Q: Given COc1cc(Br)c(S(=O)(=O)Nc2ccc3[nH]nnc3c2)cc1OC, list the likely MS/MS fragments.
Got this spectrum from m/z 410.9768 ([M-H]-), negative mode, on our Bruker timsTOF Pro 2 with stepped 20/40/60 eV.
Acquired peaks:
# peak_mz | Intensity | Annotation
78.9193 | 0.36 | Br-
142.8800 | 0.08 | 
278.9329 | 1.00 | C8H8BrO4S-
410.9768 | 0.44 | C14H12BrN4O4S-
CCS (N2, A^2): 171.0
